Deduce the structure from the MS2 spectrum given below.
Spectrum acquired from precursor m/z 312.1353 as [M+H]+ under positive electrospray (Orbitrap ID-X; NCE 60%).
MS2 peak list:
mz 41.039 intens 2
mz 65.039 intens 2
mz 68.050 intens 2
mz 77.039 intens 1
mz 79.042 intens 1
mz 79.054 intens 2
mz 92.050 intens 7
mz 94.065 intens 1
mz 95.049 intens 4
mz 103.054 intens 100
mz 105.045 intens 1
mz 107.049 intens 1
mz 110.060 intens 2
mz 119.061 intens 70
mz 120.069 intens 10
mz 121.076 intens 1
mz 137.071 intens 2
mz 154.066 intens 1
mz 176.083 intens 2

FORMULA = C17H17N3O3
GROUPS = carboxylic acid; amide; benzene ring; pyrimidine
SMILES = C(=O)(O)C(CNC(=O)c1ccnc(C2CC2)n1)c1ccccc1
